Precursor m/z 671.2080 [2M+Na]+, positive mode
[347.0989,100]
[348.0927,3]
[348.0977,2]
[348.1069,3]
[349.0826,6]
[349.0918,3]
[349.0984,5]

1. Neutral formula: C14H20N4OS2
2. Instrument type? Bruker timsTOF Pro 2
3. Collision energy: 20 eV
4. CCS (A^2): 253.9
